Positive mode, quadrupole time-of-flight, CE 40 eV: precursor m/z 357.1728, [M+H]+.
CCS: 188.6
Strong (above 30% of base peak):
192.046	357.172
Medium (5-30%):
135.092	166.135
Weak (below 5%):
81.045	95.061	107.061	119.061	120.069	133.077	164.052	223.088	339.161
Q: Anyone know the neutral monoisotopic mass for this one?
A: 356.1649
Q: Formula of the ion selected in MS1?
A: C19H22FN4O2+
Q: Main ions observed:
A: 192.046 C10H7FNO2+
Q: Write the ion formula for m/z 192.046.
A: C10H7FNO2+
Q: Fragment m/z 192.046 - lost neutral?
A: C9H15N3
Q: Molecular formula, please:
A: C19H21FN4O2
Q: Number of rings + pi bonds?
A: 11
Q: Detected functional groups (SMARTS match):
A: amide, lactam, benzene ring, imidazole, aryl fluoride
Q: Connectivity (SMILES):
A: CN(CC1CCc2nccn2C1)C(=O)c1cc2c(cc1F)NC(=O)CC2
